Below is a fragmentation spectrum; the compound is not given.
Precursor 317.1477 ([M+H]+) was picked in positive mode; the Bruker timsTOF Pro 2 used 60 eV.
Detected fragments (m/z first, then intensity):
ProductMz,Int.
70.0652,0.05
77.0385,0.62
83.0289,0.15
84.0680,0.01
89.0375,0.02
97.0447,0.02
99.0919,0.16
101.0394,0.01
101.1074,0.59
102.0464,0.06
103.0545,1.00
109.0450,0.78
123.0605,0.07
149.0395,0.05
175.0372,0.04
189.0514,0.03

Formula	C15H19F3N2O2
Smiles	N1(C)CCN(C(=O)CCc2ccccc2OC(F)(F)F)CC1
